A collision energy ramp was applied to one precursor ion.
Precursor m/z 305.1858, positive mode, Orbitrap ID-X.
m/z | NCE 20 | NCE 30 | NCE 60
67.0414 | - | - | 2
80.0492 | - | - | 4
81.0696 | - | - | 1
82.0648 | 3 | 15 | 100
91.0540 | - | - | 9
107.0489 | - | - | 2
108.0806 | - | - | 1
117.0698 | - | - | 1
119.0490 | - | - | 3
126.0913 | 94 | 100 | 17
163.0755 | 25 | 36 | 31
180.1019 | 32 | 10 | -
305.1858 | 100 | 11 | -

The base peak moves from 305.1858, C17H25N2O3+, at the lowest energy to 82.0648, C5H8N+, at the highest.
Question: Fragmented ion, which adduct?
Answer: [M+H]+
Question: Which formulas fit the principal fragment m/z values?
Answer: 180.1019 C10H14NO2+; 163.0755 C10H11O2+; 126.0913 C7H12NO+; 82.0648 C5H8N+
Question: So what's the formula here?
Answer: C17H24N2O3
Question: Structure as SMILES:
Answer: O=C(CCC1CCNC1)NCCc1ccc2c(c1)OCCO2
